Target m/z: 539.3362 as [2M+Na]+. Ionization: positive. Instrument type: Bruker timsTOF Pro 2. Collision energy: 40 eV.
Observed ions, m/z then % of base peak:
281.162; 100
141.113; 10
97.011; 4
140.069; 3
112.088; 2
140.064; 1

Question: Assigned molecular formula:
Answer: C16H22N2O
Question: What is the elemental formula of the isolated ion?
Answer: C32H44N4NaO2+
Question: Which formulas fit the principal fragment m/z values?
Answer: 281.162 C16H22N2NaO+
Question: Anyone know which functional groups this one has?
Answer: amide, benzene ring, indole
Question: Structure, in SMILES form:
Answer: CCC(CC)CC(=O)Nc1c(C)[nH]c2ccccc12
Question: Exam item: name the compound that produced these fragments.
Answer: 3-ethyl-N-(2-methyl-1H-indol-3-yl)pentanamide
